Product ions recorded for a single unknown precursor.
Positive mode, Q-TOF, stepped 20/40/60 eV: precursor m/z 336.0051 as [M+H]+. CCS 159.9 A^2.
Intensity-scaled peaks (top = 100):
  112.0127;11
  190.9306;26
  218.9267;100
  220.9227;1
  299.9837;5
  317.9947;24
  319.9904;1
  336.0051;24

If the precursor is [M+H]+, then M = 336.0051 - 1.0073 = 334.9978 Da.
The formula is C12H12BrF2NO3 (+2.9 ppm, RDBE 6).
Top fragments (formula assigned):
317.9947 C12H11BrF2NO2+, loss of water (H2O)
299.9837 C12H9BrF2NO+, loss of two waters (H4O2)
218.9267 C7H2BrF2O+, loss of C5H11NO2
190.9306 C6H2BrF2+, loss of C6H11NO3
112.0127 C6H2F2+, loss of C6H11BrNO3
Solution: (3R,5S)-1-(3-bromo-2,5-difluorobenzoyl)piperidine-3,5-diol (C12H12BrF2NO3), SMILES O=C(c1cc(F)cc(Br)c1F)N1CC(O)CC(O)C1.
